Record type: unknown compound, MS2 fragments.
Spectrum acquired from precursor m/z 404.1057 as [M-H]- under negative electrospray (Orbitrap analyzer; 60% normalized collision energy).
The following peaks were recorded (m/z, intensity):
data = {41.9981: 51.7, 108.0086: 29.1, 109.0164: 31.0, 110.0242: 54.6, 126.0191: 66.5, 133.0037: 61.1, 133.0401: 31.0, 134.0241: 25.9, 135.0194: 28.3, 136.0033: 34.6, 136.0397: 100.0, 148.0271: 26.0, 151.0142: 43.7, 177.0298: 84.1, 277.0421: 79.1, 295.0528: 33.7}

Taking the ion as [M-H]-, the neutral mass is 404.1057 + 1.0073 = 405.1130 Da.
formula_candidates=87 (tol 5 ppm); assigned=C19H17F2N3O5; error=-1.6 ppm; rdbe=12
Peak-by-peak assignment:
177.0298 C8H5N2O3-, loss of C11H11F2NO2
136.0397 C7H6NO2-, loss of C12H10F2N2O3
133.0037 C6HN2O2-, loss of C13H15F2NO3
110.0242 C5H4NO2-, loss of C14H12F2N2O3
41.9981 CNO-, loss of C18H16F2N2O4; cyanate
The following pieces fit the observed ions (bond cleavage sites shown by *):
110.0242 *C(=O)N1C(C)COC1*
Name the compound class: Pyridinecarboxylic acids and derivatives
Which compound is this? Cabotegravir, C19H17F2N3O5, SMILES CC1COC2Cn3cc(C(=O)NCc4ccc(F)cc4F)c(=O)c(O)c3C(=O)N12.
